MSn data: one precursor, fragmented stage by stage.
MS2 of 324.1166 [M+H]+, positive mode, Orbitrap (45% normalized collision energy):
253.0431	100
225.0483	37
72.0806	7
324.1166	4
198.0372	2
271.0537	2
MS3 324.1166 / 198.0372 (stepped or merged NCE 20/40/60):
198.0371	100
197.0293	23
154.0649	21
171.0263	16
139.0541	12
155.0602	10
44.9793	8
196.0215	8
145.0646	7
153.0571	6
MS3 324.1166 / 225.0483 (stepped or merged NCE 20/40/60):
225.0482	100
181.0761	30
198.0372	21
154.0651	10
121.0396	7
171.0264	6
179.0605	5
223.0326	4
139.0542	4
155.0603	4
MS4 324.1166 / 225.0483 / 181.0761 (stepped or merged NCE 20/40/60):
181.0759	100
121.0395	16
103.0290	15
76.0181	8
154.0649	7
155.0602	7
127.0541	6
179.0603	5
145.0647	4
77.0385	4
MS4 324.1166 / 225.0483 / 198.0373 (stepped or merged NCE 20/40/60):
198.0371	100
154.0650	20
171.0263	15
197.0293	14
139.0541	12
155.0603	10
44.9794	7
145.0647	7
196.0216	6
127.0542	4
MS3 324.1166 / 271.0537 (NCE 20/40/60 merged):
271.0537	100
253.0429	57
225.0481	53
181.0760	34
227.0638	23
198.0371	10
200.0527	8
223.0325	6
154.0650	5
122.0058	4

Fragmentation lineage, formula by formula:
C18H18N3OS+, minus C5H9NO gives C13H9N2S+, minus CS gives C12H9N2+
C18H18N3OS+, minus C5H9NO gives C13H9N2S+, minus CHN gives C12H8NS+
Q: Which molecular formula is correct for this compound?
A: C18H17N3OS
Q: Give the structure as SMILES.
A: Nc1c(C(=O)N2CCCC2)sc2nc(-c3ccccc3)ccc12
